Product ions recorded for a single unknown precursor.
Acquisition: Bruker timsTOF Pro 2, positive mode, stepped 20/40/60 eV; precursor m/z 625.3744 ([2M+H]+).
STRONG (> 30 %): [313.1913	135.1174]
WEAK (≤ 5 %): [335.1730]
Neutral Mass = 312.1838
Formula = C19H24N2O2
Groups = amide, benzene ring
Smiles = CC(=O)Nc1cccc(C(=O)NC23CC4CC(CC(C4)C2)C3)c1
